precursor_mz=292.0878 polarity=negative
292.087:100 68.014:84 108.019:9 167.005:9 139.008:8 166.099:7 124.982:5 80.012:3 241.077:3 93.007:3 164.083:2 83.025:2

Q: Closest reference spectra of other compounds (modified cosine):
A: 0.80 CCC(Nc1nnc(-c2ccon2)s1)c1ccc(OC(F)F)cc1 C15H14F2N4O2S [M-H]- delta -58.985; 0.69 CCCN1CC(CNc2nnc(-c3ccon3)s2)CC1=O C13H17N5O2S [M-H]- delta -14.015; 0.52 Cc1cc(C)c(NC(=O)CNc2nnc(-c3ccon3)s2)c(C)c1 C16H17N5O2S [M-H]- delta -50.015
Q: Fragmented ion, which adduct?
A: [M-H]-
Q: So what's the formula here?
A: C12H15N5O2S
Q: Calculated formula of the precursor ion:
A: C12H14N5O2S-
Q: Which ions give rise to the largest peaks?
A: 167.005 C5H3N4OS-; 139.008 C4H3N4S-; 68.014 C3H2NO-
Q: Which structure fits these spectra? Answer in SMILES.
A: CC(C)N1CC(Nc2nnc(-c3ccon3)s2)CC1=O
Q: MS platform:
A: Bruker timsTOF Pro 2
Q: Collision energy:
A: 20 eV
Q: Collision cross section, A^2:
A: 171.6
